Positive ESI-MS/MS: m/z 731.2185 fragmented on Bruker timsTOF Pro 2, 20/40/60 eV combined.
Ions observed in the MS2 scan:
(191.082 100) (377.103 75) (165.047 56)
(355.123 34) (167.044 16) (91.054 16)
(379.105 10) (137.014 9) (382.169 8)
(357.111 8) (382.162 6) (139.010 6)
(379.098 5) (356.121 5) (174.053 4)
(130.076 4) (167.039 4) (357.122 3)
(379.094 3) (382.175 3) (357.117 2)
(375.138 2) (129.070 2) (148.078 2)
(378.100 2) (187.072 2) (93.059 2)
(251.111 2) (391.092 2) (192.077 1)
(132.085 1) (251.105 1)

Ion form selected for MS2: [2M+Na]+
What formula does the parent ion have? C40H38Cl2N4NaO4+
Exercise: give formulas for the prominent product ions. 377.103 C20H19ClN2NaO2+; 191.082 C10H11N2O2+; 165.047 C10H10Cl+
Substructure-indicative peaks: 91.054 = benzyl/tropylium
So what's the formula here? C20H19ClN2O2
Ring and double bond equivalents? 12
Best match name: N-[1-(4-chlorophenyl)cyclobutyl]-2-oxo-1,2,3,4-tetrahydroquinoline-6-carboxamide
Which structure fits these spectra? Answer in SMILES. O=C1CCc2cc(C(=O)NC3(c4ccc(Cl)cc4)CCC3)ccc2N1
